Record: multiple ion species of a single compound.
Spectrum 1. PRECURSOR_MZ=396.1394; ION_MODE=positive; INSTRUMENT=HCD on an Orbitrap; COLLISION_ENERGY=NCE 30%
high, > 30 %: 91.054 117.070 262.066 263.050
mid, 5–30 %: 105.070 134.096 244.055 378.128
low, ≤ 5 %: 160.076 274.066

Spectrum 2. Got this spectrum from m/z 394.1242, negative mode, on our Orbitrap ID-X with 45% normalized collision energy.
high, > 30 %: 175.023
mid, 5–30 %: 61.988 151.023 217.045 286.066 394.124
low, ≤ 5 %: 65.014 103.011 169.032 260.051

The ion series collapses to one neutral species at 395.1321 from 396.1394 as [M+H]+; 395.1315 from 394.1242 as [M-H]-.
Which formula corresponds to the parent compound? C16H16F3N7O2
Peak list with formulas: from the [M-H]- precursor, 286.066 C9H7F3N7O-, 217.045 C6H4F3N6-
Resolved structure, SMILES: Cc1nc(C(=O)NC(CO)Cc2ccccc2)nn1-c1n[nH]c(C(F)(F)F)n1
